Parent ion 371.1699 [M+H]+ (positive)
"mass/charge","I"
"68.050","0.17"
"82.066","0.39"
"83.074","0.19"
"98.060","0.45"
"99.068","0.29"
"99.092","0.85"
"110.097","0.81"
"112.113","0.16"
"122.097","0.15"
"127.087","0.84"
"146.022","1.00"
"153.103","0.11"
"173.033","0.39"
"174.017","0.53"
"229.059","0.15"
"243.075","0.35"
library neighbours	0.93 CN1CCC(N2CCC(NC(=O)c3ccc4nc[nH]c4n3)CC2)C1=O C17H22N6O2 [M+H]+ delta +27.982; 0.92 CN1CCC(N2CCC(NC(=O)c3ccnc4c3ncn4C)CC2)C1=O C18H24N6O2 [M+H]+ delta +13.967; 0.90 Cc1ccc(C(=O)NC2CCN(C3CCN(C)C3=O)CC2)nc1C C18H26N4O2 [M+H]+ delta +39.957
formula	C17H21F3N4O2
precursor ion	C17H22F3N4O2+
fragments	146.022 C6H3F3N+, 127.087 C6H11N2O+, 99.092 C5H11N2+
groups	amide, lactam, tertiary amine, pyridine, piperidine, trifluoromethyl
smiles	CN1CCC(N2CCC(NC(=O)c3cccc(C(F)(F)F)n3)CC2)C1=O
instrument	Bruker timsTOF Pro 2
collision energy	60 eV
ccs	186.9
